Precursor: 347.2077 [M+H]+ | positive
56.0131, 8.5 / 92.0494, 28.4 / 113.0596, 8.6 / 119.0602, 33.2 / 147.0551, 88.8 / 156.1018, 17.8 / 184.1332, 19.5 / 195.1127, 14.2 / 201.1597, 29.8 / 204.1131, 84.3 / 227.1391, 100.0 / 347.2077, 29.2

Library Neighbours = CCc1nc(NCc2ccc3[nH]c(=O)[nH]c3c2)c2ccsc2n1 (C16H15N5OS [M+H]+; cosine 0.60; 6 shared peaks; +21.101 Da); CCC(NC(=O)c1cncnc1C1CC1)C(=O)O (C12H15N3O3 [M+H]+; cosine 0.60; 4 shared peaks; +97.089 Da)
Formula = C18H26N4O3
Fragments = 227.1391 C11H19N2O3+, 204.1131 C11H14N3O+, 201.1597 C10H21N2O2+, 147.0551 C8H7N2O+, 119.0602 C7H7N2+
Smiles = COC(=O)C1CCN(CCCNC(=O)c2cc3c(ccn3C)[nH]2)CC1
Instrument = Orbitrap ID-X, MSn scans merged into one pseudo-MS2
Collision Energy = stepped or merged NCE 20/30/40/60
